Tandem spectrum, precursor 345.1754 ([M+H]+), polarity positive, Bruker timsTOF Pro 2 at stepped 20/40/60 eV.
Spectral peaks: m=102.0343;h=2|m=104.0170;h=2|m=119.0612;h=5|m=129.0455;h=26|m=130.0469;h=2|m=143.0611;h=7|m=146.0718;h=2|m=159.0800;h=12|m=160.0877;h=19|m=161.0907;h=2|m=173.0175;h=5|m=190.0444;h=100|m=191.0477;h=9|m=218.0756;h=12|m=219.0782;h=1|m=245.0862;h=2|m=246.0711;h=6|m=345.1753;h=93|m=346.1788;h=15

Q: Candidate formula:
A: C18H24N4OS
Q: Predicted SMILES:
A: CC(SCc1nc(N)c2ccccc2n1)C(=O)NC1CCCCC1
